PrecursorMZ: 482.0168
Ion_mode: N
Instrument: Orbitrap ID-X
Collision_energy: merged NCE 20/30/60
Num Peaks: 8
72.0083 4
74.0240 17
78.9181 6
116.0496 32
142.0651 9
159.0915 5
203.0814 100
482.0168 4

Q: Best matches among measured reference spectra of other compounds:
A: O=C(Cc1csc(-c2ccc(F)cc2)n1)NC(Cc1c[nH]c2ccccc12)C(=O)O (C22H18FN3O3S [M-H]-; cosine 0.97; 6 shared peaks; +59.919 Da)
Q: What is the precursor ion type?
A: [M-H]-
Q: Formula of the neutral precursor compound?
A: C22H18BrN3O3S
Q: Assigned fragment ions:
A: 203.0814 C11H11N2O2-; 159.0915 C10H11N2-; 116.0496 C8H6N-; 78.9181 Br-; 74.0240 C2H4NO2-; 72.0083 C2H2NO2-
Q: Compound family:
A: Organic acids and derivatives / Carboxylic acids and derivatives
Q: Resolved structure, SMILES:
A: OC(=O)C(Cc1c[nH]c2ccccc12)NC(=O)Cc1csc(-c2cccc(Br)c2)n1
